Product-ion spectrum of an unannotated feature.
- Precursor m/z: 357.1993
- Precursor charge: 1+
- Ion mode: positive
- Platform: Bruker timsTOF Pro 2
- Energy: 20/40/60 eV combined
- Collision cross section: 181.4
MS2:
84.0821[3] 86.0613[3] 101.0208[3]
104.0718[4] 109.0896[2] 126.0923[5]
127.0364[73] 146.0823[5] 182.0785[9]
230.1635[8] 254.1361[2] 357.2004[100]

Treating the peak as [M+H]+ leaves a neutral of 357.1993 - 1.0073 = 356.1920 Da.
formula_candidates=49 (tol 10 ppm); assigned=C18H26F2N2O3; error=+2.5 ppm; rdbe=6
Formulas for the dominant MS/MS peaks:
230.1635 C11H22N2O3+, loss of C7H5F2
182.0785 C10H10F2N+, loss of C8H17NO3
146.0823 C6H12NO3+, loss of C12H15F2N
127.0364 C7H5F2+, loss of C11H22N2O3
126.0923 C7H12NO+, loss of C11H15F2NO2
104.0718 C4H10NO2+, loss of C14H17F2NO
84.0821 C5H10N+, loss of C13H17F2NO3
So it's CN(C)C(=O)COCC1CN(Cc2ccc(F)cc2F)CC(C)(C)O1, which fits C18H26F2N2O3.
